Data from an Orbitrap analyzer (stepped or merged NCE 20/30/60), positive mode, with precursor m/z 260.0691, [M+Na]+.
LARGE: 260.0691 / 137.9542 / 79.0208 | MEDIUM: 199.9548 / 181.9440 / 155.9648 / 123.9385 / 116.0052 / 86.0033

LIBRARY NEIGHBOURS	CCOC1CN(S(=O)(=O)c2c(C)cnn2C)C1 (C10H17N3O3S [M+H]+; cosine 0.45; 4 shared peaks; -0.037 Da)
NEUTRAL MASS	237.0801
FORMULA	C12H12FNO3
GROUPS	carboxylic acid, amide, benzene ring, aryl fluoride
SMILES	Cc1ccc(F)c(C(=O)NC2(C(=O)O)CC2)c1
